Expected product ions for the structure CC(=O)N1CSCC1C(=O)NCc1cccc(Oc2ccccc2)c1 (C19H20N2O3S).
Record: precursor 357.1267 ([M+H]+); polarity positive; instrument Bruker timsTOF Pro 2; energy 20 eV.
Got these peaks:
**INTENSE** 130.032 [C5H8NOS+]; 158.027 [C6H8NO2S+]; 88.022 [C3H6NS+]; 183.081 [C13H11O+]; 315.117 [C17H19N2O2S+]
**MODERATE** 298.089 [C17H16NO2S+]
**FAINT** 200.108 [C13H14NO+]; 212.107 [C14H14NO+]
CCS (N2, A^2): 182.7
